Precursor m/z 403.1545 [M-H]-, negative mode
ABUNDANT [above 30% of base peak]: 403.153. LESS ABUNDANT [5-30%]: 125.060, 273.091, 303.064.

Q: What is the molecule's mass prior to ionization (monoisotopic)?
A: 404.1624
Q: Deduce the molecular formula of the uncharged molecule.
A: C25H24O5
Q: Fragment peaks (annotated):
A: 303.064 C19H11O4-; 273.091 C19H13O2-
Q: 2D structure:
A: O=C(c1c2c(c3oc(=O)cc(-c4ccccc4)c3c1O)C=CC(C)(C)O2)C(C)CC
Q: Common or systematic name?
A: MAB5
Q: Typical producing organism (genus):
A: Mammea
Q: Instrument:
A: Orbitrap ID-X
Q: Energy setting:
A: NCE 20/60 merged
